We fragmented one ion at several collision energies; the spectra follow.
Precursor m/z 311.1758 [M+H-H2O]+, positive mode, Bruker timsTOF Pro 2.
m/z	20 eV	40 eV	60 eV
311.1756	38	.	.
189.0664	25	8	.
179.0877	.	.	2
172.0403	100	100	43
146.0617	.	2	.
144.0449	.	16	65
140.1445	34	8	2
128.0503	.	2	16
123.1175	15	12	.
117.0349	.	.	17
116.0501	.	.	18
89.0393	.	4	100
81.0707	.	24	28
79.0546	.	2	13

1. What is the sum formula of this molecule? C19H24N2O3
2. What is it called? N-[(1-hydroxy-3,3-dimethylcyclohexyl)methyl]-1-oxo-1,2-dihydroisoquinoline-4-carboxamide
3. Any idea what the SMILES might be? CC1(C)CCCC(O)(CNC(=O)c2c[nH]c(=O)c3ccccc23)C1
